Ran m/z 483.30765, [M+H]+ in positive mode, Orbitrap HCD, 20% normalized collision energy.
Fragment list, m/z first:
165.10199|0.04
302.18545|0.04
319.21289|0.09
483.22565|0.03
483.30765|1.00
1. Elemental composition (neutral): C26H38N6O3
2. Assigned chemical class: Organic acids and derivatives > Carboxylic acids and derivatives > Amino acids, peptides, and analogues
3. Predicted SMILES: NC(=O)C(Cc1ccccc1)NC(=O)C(CCCN=C(N)N)NC(=O)C12CC3CC(CC(C3)C1)C2
